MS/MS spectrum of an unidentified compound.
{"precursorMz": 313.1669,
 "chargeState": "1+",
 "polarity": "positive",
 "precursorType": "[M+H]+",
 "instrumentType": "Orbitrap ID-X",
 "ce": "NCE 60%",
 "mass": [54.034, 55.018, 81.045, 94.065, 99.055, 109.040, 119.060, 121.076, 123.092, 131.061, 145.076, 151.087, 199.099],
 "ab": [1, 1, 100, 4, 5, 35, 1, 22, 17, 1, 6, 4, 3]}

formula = C17H20N4O2
smiles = CC(C)n1ccc(CC(=O)N2CCC(=O)Nc3ccccc32)n1
